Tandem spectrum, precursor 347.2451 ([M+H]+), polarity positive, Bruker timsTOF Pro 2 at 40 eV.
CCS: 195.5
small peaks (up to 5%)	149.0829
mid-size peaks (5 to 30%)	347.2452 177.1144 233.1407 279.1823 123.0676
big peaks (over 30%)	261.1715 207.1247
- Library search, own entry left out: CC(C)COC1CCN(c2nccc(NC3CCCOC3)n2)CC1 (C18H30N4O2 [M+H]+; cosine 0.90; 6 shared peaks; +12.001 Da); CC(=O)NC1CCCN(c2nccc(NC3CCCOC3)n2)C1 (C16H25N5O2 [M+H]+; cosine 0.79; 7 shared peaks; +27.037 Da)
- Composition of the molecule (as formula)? C19H30N4O2
- Calculated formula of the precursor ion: C19H31N4O2+
- Note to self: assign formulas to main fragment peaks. 279.1823 C14H23N4O2+, 261.1715 C14H21N4O+, 233.1407 C12H17N4O+, 207.1247 C10H15N4O+, 177.1144 C9H13N4+
- Loss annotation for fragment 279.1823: C5H8
- What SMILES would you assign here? c1cc(NC2CCCOC2)nc(N2CCC(OC3CCCC3)CC2)n1
